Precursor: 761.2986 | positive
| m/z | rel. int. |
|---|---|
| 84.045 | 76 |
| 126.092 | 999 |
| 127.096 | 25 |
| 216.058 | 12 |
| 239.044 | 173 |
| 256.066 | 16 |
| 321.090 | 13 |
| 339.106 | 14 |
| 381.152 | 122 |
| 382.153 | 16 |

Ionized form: [2M+H]+. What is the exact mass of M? 380.1460. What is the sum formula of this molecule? C18H19F3N4O2. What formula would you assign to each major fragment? 126.092 C7H12NO+; 84.045 C4H6NO+. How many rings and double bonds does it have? 10. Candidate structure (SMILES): c1ccc(C(=O)NC2CC(=O)N(C(C)C)C2)cc1-n1nccc1C(F)(F)F. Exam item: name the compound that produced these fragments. N-[5-oxo-1-(propan-2-yl)pyrrolidin-3-yl]-3-[5-(trifluoromethyl)-1H-pyrazol-1-yl]benzamide. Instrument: Bruker timsTOF Pro 2. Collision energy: 60 eV. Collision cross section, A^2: 260.6.
